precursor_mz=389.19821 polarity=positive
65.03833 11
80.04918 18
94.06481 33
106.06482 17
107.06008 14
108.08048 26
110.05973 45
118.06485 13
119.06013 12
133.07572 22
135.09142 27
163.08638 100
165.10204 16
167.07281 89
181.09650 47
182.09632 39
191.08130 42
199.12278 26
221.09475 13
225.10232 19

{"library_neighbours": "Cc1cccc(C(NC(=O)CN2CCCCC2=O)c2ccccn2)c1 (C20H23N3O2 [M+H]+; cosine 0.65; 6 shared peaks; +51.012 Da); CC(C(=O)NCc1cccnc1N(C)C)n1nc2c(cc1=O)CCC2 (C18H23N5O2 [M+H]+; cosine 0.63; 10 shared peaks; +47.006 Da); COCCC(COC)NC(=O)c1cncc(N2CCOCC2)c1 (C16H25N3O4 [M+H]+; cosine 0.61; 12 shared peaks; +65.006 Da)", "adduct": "[M+H]+", "formula": "C23H24N4O2", "rdbe": "14", "smiles": "c1ncc(C(=O)Nc2cc(Cc3ccccn3)ccc2C)cc1N1CCOCC1", "instrument": "Orbitrap ID-X", "collision_energy": "NCE 60"}
